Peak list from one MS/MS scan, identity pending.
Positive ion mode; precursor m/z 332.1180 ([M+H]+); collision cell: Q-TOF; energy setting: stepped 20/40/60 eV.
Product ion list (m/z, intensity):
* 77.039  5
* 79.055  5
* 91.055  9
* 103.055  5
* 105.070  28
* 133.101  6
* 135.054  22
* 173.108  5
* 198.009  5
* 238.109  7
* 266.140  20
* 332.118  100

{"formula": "C15H17N5O2S", "smiles": "CCc1ccc(S(=O)(=O)Nc2nc3cnccn3n2)cc1CC"}
